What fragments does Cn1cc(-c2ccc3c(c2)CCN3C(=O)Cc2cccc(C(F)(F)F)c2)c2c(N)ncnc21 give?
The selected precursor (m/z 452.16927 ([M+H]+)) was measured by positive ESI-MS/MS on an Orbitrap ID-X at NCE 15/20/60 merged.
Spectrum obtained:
# major (> 30 %)
238.12158 [C16H16NO+]	249.11378 [C15H13N4+]	264.12461 [C15H14N5+]	266.14033 [C15H16N5+]	452.16905 [C24H21F3N5O+]
# moderate (5–30 %)
159.04172 [C8H6F3+]	222.10292 [C14H12N3+]	253.10873	265.13241	270.11157
# minor (≤ 5 %)
232.08678 [C15H10N3+]	247.09795 [C15H11N4+]
